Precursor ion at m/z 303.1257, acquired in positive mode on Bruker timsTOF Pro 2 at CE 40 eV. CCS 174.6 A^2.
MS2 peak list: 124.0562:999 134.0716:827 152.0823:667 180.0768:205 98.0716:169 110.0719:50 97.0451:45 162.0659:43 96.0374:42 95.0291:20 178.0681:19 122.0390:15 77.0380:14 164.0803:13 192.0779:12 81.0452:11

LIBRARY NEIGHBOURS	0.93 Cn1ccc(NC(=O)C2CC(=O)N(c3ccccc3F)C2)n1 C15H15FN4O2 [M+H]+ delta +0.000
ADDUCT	[M+H]+
FORMULA	C15H15FN4O2
SMILES	Cc1cc(NC(=O)C2CC(=O)N(c3ccc(F)cc3)C2)[nH]n1
NAME	1-(4-fluorophenyl)-N-(3-methyl-1H-pyrazol-5-yl)-5-oxopyrrolidine-3-carboxamide
